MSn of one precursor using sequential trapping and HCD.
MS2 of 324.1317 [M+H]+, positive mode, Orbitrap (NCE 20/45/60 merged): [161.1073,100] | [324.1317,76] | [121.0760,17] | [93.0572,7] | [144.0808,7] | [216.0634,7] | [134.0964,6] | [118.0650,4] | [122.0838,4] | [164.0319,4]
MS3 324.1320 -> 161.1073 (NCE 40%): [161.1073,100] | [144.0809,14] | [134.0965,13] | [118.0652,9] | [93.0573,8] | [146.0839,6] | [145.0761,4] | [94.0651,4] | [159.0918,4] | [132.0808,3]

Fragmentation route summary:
C16H17F3N3O+ -(C6H4F3NO)-> C10H13N2+
Deduce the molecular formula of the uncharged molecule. C16H16F3N3O. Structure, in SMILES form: Cc1cc(N2CCC(Oc3ccc(C(F)(F)F)cn3)C2)ccn1.
